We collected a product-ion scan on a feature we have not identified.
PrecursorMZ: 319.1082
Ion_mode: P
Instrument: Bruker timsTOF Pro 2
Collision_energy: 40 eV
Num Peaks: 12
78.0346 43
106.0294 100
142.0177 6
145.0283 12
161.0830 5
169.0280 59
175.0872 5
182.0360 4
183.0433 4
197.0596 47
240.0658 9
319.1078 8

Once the [M+H]+ adduct is accounted for, M = 319.1082 - 1.0073 = 318.1009 Da.
70 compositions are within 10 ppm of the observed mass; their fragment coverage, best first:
C12H14N8OS -0.6 ppm, 100%
C19H14N2O3 +1.5 ppm, 100%
C16H15FN2O4 -2.1 ppm, 100%
C14H15ClN6O +4.2 ppm, 100%
Explained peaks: C14H15ClN6O ties C19H14N2O3. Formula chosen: C14H15ClN6O (+4.2 ppm, RDBE 10).
Interpreting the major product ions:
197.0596 C8H10ClN4+, loss of C6H6N2O
169.0280 C6H6ClN4+, loss of C8H10N2O
145.0283 C4H6ClN4+, loss of C10H10N2O
106.0294 C6H4NO+, loss of C8H12ClN5
78.0346 C5H4N+, loss of C9H12ClN5O
Formula C14H15ClN6O - structure C1CC(Nc2ncnc(N)c2Cl)CN1C(=O)c1cccnc1.
